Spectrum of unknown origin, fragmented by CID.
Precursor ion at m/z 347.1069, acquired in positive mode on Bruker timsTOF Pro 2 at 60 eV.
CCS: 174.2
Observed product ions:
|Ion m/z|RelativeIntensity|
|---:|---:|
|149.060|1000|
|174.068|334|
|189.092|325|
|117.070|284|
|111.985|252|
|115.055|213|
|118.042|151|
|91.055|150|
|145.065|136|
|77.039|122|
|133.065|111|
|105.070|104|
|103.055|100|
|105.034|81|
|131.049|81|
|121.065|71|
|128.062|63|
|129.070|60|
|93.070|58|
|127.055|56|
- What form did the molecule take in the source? [M+H]+
- State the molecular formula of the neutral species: C17H18N2O4S
- Structure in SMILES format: C1CCN(Cc2nc(C(=O)O)cs2)C1c1cccc2c1OCCO2
